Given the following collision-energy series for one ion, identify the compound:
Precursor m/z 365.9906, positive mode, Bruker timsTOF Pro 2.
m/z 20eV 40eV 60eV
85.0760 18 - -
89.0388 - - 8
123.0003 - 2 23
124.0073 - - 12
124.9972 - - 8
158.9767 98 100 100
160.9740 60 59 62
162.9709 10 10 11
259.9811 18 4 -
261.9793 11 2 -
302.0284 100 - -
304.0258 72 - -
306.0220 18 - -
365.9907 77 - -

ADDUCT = [M+H]+
FORMULA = C12H13Cl2N3O2S2
SMILES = CCCNc1nnc(S(=O)(=O)Cc2ccc(Cl)cc2Cl)s1
